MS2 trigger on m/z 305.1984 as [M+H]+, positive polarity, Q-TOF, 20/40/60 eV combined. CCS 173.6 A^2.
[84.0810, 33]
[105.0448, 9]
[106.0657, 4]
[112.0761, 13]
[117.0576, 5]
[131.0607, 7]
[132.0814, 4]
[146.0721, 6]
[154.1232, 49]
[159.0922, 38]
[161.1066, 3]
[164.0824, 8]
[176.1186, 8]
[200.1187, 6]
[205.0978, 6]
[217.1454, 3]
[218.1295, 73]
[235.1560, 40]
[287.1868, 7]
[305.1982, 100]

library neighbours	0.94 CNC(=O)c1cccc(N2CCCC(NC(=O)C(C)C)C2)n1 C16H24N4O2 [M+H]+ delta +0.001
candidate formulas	C16H24N4O2 (+3.9 ppm), C16H32OS2 (+5.5 ppm), C13H25F5N2 (-8.8 ppm), C9H21FN10O (+9.0 ppm), C21H24N2 (-9.3 ppm); 14 CHNOPSFCl formulas within 10 ppm
formula	C16H24N4O2
fragments	235.1560 C12H19N4O+; 218.1295 C12H16N3O+; 164.0824 C8H10N3O+; 159.0922 C10H11N2+; 154.1232 C9H16NO+; 112.0761 C6H10NO+; 105.0448 C6H5N2+; 84.0810 C5H10N+
groups	amide, pyridine, piperidine
smiles	N1(c2cccc(C(=O)NC)n2)CCCC(NC(=O)CCC)C1
